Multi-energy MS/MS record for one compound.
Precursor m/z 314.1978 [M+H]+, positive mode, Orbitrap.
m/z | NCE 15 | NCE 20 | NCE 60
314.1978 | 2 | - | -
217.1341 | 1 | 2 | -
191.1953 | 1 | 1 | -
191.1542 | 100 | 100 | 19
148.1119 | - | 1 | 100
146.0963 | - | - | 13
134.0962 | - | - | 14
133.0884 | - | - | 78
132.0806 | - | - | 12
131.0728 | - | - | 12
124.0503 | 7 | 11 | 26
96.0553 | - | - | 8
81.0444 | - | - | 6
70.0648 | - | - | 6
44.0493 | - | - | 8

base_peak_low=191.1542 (C12H19N2+); base_peak_high=148.1119 (C10H14N+)
Top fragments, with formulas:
191.1542 C12H19N2+; 148.1119 C10H14N+; 146.0963 C10H12N+; 134.0962 C9H12N+; 133.0884 C9H11N+; 132.0806 C9H10N+; 131.0728 C9H9N+; 124.0503 C5H6N3O+
Deduce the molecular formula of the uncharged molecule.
C17H23N5O
Inferred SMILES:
c1nn(C)cc1NC(=O)N1CCN(c2cccc(C)c2C)CC1
